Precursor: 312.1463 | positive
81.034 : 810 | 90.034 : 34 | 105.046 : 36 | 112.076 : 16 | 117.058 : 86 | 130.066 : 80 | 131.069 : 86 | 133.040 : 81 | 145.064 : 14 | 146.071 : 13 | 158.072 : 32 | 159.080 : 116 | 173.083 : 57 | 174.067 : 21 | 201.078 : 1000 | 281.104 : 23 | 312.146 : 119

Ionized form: [M+H]+. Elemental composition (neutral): C16H17N5O2. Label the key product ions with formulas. 201.078 C10H9N4O+, 133.040 C7H5N2O+, 81.034 C5H5O+. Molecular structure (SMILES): CN(Cc1ccco1)C(=O)NCc1ccnc(-n2cccn2)c1. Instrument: Bruker timsTOF Pro 2. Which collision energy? 20/40/60 eV combined. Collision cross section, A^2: 173.0.
